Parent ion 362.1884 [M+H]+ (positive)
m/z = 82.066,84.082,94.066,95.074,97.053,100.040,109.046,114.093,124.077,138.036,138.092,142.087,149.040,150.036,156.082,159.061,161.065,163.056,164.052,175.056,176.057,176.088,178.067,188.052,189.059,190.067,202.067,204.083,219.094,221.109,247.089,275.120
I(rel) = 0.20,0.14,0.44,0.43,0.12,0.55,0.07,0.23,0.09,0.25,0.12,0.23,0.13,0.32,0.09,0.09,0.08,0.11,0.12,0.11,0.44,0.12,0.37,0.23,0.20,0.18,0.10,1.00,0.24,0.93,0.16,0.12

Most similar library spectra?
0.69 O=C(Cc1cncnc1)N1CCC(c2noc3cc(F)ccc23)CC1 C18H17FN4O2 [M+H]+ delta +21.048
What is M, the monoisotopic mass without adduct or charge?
361.1802
Formula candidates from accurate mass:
C14H28ClN7S (-1.2 ppm), C20H28NO3P (+1.2 ppm), C19H24FN3O3 (+2.6 ppm), C17H26F3N3S (+3.2 ppm), C9H28FN9OS2 (-8.6 ppm); 58 CHNOPSFCl formulas within 10 ppm
So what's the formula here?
C19H24FN3O3
Precursor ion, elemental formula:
C19H25FN3O3+
Which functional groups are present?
amide, benzene ring, piperidine, aryl fluoride
Resolved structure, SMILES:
CCCNC(=O)CCC(=O)N1CCC(c2noc3cc(F)ccc23)CC1
Instrument:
Bruker timsTOF Pro 2
Collision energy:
60 eV
Collision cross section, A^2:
190.2
